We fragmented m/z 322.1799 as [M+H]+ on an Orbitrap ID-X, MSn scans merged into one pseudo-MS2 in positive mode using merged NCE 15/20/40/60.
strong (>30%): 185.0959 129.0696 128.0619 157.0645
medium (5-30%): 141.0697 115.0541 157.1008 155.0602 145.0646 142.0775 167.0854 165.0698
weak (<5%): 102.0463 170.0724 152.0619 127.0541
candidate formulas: C11H21F2N7O2 (+0.4 ppm), C21H23NO2 (-0.8 ppm), C8H22F3N7O3 (-3.1 ppm), C14H20FN7O (+4.0 ppm), C18H24FNO3 (-4.4 ppm); 14 CHNOPSFCl formulas within 5 ppm
formula: C21H23NO2
fragments: 185.0959 C13H13O+; 157.1008 C12H13+; 157.0645 C11H9O+; 145.0646 C10H9O+; 141.0697 C11H9+; 129.0696 C10H9+; 128.0619 C10H8+; 115.0541 C9H7+
smiles: CCOc1ccc2ccccc2c1CNCC(O)c1ccccc1
